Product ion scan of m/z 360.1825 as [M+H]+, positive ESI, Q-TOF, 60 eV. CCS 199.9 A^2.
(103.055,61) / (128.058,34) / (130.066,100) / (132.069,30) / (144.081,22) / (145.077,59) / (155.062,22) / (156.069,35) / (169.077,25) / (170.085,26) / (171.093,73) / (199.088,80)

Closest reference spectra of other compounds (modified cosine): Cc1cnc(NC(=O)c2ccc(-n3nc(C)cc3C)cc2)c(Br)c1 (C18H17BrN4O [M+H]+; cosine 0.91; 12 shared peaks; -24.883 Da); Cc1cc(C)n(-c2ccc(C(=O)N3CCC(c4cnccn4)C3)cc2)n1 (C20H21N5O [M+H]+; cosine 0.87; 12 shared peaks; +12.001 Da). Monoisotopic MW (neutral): 359.1746. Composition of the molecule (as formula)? C21H21N5O. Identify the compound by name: 4-(3,5-dimethyl-1H-pyrazol-1-yl)-N-[(1-methyl-1H-1,3-benzodiazol-2-yl)methyl]benzamide. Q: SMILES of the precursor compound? Cc1cc(C)n(-c2ccc(C(=O)NCc3nc4ccccc4n3C)cc2)n1.
